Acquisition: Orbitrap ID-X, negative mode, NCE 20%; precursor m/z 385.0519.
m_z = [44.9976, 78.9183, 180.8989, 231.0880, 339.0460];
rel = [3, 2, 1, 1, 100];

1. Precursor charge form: [M+HCOO]-
2. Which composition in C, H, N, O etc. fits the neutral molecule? C13H17BrN4O2
3. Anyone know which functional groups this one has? benzene ring, aryl bromide
4. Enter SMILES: CCOc1cc(CNc2ncn[nH]2)cc(Br)c1OCC
